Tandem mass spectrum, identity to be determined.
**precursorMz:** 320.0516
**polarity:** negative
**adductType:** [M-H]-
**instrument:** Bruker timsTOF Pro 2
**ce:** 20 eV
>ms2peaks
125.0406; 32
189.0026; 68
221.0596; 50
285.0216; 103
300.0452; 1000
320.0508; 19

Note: [M-H]- assumed; M = 320.0516 + 1.0073 = 321.0589 Da.
Elemental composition C14H12FN3O3S (+1.7 ppm, RDBE 10), picked from 74 formulas within 10 ppm.
How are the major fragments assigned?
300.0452 C14H10N3O3S-, loss of hydrogen fluoride (FH)
285.0216 C13H7N3O3S-, loss of CH4F
189.0026 C7H6FO3S-, loss of C7H5N3
125.0406 C7H6FO-, loss of C7H5N3O2S
Fragments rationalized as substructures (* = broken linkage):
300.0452 *c1cc(OC)ccc1S(=O)(=O)Nc1cccc2[nH]cnc12
285.0216 *Oc1ccc(S(=O)(=O)Nc2cccc3[nH]cnc23)c(*)c1
189.0026 *S(=O)(=O)c1ccc(OC)cc1F
125.0406 *c1ccc(OC)cc1F
Spectrum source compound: COc1ccc(S(=O)(=O)Nc2cccc3[nH]cnc23)c(F)c1, C14H12FN3O3S.
